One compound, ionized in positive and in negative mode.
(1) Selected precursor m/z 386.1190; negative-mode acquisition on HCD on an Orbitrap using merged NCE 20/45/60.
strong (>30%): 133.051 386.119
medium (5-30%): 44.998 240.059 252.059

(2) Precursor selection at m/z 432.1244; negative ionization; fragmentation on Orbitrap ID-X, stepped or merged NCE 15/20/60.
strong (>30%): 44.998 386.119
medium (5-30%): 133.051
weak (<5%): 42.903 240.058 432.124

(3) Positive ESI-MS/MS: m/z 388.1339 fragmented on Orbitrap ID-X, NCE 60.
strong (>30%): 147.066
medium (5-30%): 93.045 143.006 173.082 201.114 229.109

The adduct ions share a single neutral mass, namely 387.1263 from 386.1190 as [M-H]-; 387.1262 from 432.1244 as [M+HCOO]-; 387.1266 from 388.1339 as [M+H]+.
Question: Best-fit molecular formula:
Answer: C19H19ClFN5O
Question: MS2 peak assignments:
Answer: from the [M+H]+ precursor, 229.109 C12H13N4O+, 201.114 C11H13N4+, 173.082 C9H9N4+, 147.066 C7H7N4+, 143.006 C7H5ClF+
Question: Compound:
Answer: N-[(3-CHLORO-4-FLUOROPHENYL)METHYL]-1-{[1,2,4]TRIAZOLO[4,3-A]PYRIDIN-3-YL}PIPERIDINE-4-CARBOXAMIDE
Question: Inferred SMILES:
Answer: O=C(NCc1ccc(F)c(Cl)c1)C1CCN(c2nnc3ccccn23)CC1
